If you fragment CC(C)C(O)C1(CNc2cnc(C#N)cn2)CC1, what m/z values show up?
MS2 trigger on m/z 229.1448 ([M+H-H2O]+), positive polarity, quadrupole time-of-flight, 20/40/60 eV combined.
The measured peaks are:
67.0547 = 21 "C5H7+"; 77.0140 = 28 "C4HN2+"; 79.0294 = 8 "C4H3N2+"; 79.0547 = 13 "C6H7+"; 81.0703 = 15 "C6H9+"; 104.0248 = 20 "C5H2N3+"; 106.0405 = 26 "C5H4N3+"; 109.1016 = 70 "C8H13+"; 133.0512 = 100 "C6H5N4+"; 159.0670 = 18 "C8H7N4+"; 173.0824 = 38 "C9H9N4+"; 229.1453 = 62 "C13H17N4+"
